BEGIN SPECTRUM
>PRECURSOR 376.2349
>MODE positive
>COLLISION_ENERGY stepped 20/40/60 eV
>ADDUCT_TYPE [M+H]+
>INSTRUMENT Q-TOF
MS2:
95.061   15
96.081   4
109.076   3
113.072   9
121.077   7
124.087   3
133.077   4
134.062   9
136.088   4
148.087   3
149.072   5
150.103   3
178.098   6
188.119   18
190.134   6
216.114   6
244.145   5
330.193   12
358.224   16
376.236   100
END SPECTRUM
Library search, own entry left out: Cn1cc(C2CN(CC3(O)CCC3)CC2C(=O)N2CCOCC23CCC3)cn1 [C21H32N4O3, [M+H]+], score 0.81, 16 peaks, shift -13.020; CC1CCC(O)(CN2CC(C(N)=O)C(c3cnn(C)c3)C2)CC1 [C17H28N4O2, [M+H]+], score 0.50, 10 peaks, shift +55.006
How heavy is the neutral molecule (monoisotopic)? 375.2270
What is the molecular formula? C19H29N5O3
Observed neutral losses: H2O (water) to 358.224
Functional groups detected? amide, lactam, alcohol, tertiary amine, piperazine, pyrrolidine, pyrazole
SMILES: CN1CCN(C(=O)C2CN(CC3(O)CCC3)CC2c2cnn(C)c2)CC1=O
